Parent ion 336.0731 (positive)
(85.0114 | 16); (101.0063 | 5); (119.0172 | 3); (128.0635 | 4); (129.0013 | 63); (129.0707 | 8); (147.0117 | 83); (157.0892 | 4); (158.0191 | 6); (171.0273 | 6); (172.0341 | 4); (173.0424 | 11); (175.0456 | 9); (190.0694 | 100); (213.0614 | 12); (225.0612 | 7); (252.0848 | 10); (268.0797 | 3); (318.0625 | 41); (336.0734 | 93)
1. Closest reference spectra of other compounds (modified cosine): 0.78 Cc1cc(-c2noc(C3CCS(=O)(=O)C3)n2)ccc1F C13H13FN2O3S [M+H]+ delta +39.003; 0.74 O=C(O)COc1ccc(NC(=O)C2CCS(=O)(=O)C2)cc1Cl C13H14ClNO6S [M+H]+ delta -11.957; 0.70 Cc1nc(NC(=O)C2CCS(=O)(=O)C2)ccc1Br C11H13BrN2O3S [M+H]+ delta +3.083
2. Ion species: [M+H]+
3. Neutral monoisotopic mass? 335.0650
4. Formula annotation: C16H17NO3S2
5. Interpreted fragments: 318.0625 C16H16NO2S2+, 190.0694 C11H12NS+, 147.0117 C5H7O3S+, 129.0013 C5H5O2S+, 85.0114 C4H5S+
6. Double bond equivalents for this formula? 9
7. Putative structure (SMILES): Cc1ccsc1-c1cccc(NC(=O)C2CCS(=O)(=O)C2)c1
8. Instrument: Bruker timsTOF Pro 2
9. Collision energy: stepped 20/40/60 eV
10. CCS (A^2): 184.2
